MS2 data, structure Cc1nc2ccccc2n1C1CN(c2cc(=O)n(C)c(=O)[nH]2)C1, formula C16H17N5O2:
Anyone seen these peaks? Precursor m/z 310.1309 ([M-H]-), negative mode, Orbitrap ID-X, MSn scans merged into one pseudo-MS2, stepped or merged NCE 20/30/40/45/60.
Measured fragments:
strong (>30%): 130.0537 131.0614 152.0463
medium (5-30%): 41.9984 55.0300 64.0066 79.0301 121.0407 125.0356 178.0620 310.1305
weak (<5%): 150.0307
